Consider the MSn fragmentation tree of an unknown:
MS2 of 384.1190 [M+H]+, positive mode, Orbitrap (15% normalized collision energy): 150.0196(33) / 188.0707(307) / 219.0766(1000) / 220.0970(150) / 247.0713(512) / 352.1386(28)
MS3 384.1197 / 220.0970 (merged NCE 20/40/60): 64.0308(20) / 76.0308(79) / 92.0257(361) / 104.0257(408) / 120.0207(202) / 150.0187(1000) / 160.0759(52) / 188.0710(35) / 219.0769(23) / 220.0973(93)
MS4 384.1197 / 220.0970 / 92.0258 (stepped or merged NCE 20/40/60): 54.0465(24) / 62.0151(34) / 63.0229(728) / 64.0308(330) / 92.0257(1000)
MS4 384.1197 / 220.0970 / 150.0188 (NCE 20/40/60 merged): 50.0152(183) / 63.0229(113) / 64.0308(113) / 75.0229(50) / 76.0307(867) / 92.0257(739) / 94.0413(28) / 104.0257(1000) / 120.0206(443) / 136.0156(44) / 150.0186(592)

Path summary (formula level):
C19H18N3O6+, minus C7H4N2O3 gives C12H14NO3+, minus C6H10NO2 gives C6H4O+
C19H18N3O6+, minus C7H4N2O3 gives C12H14NO3+, minus C5H10 gives C7H4NO3+
Write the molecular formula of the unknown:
C19H17N3O6
What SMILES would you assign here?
c1(C(=O)O)ccccc1NC(=O)C1CCCN1C(=O)c1ccc([N+](=O)[O-])cc1
